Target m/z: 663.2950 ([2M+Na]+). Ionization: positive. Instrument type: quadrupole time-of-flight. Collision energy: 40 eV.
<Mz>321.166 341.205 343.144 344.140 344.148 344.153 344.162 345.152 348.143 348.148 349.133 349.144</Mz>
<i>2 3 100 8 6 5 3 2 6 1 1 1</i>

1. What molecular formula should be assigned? C17H21FN2O3
